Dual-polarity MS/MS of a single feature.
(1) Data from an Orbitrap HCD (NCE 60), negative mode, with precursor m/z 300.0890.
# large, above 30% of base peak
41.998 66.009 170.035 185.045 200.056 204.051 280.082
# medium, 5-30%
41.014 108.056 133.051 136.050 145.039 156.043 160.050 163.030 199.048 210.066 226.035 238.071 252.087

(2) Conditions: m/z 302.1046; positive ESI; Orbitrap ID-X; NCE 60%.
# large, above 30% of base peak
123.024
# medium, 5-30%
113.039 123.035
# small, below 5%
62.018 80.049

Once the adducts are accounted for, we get 301.0963 from 300.0890 as [M-H]-, 301.0973 from 302.1046 as [M+H]+.
Question: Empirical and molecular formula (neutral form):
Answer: C14H12FN5O2
Question: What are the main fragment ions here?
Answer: from the [M-H]- precursor, 280.082 C14H10N5O2-, 252.087 C13H10N5O-, 238.071 C12H8N5O-, 204.051 C8H6N5O2-, 41.998 CNO-
Question: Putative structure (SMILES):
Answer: Cc1nc2nc(NC(=O)c3ccccc3F)[nH]n2c(=O)c1C
